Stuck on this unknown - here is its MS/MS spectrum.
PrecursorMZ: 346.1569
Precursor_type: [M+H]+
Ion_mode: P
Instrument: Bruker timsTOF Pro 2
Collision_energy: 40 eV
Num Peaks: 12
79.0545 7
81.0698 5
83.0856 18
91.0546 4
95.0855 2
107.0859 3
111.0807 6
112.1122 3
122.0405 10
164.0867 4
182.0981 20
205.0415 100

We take [M+H]+, so the intact neutral weighs 346.1569 - 1.0073 = 345.1496 Da.
Of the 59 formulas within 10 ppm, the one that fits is C18H20FN3O3 (+2.2 ppm, RDBE 10).
What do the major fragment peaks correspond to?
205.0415 C10H6FN2O2+, loss of C8H15NO
111.0807 C7H11O+, loss of C11H10FN3O2
83.0856 C6H11+, loss of C12H10FN3O3
81.0698 C6H9+, loss of C12H12FN3O3
79.0545 C6H7+, loss of C12H14FN3O3
Match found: C18H20FN3O3 / CC1CC2(CO1)CC(NC(=O)c1nn(-c3ccc(F)cc3)cc1O)C2
